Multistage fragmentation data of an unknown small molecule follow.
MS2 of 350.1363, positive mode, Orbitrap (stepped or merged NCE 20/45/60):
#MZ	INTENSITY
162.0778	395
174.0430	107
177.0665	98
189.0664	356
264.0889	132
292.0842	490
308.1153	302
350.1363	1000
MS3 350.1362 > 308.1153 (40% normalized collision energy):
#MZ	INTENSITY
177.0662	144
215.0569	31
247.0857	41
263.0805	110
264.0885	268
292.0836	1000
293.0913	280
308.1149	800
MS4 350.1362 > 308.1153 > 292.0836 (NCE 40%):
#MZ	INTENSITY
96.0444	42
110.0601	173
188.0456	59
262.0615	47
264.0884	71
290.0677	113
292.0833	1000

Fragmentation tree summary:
C17H16N7O2+ -(CH2N2)-> C16H14N5O2+ -(CH4)-> C15H10N5O2+
adduct	[M+H]+
formula	C17H15N7O2
smiles	COc1cc2ncnc(-n3nc(-c4ccccn4)nc3N)c2cc1OC
